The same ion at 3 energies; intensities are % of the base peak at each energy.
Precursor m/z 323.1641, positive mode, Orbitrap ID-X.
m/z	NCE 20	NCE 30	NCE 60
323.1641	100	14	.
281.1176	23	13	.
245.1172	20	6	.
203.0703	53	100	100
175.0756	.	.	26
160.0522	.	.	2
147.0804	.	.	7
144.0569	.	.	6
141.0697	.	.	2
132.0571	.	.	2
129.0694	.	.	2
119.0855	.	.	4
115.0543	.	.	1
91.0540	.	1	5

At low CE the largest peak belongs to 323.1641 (C21H23O3+); by high CE, 203.0703 (C12H11O3+) is largest.
adduct	[M+H]+
fragments	281.1176 C18H17O3+, 245.1172 C15H17O3+, 203.0703 C12H11O3+, 175.0756 C11H11O2+
formula	C21H22O3
smiles	Cc1c(Cc2ccccc2)c(=O)oc2c(C)c(OC(C)C)ccc12
name	3-benzyl-7-isopropoxy-4,8-dimethyl-2H-chromen-2-one
